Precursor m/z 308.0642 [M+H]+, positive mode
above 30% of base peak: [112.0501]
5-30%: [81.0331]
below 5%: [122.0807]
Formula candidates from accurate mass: C9H14N3O7P (0.0 ppm), C7H16F2N3O4PS (+0.7 ppm), C15H12F2NO2P (-1.5 ppm), C8H18FNO6S2 (+3.1 ppm); 32 CHNOPSFCl formulas within 5 ppm
What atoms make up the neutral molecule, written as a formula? C9H14N3O7P
What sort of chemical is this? Pyrimidine nucleotides
Please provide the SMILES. Nc1ccn(C2CC(O)C(COP(=O)(O)O)O2)c(=O)n1
What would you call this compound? [(2R,3S,5R)-3-hydroxy-5-(2-hydroxy-4-iminopyrimidin-1-yl)oxolan-2-yl]methyl dihydrogen phosphate
Instrument: Orbitrap ID-X
Energy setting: NCE 20%
